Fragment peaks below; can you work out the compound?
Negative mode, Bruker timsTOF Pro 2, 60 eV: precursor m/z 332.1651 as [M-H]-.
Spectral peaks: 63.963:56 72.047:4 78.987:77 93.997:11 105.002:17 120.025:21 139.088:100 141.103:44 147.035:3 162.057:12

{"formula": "C14H27N3O4S", "smiles": "C(=O)(C(CC(C)C)NS(C)(=O)=O)N1CCCC(NC(C)=O)C1"}
